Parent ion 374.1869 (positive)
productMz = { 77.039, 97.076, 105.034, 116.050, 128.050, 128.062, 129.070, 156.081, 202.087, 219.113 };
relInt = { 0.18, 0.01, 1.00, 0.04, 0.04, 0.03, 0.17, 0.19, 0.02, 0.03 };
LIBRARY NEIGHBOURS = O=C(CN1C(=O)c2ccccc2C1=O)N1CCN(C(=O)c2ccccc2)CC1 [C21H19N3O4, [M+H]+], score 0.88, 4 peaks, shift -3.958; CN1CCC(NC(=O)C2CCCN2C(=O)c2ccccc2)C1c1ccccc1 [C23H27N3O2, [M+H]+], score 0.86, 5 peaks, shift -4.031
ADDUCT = [M+H]+
FORMULA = C23H23N3O2
FRAGMENTS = 156.081 C11H10N+; 129.070 C10H9+; 128.050 C9H6N+; 105.034 C7H5O+; 77.039 C6H5+
DIAGNOSTIC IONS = 105.034 = benzoyl, 77.039 = phenyl
GROUPS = amide; nitrile; benzene ring; pyrrolidine
SMILES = N#Cc1ccc(C2(NC(=O)C3CCN(C(=O)c4ccccc4)C3)CCC2)cc1
INSTRUMENT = Bruker timsTOF Pro 2
COLLISION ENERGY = 40 eV
CCS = 188.3
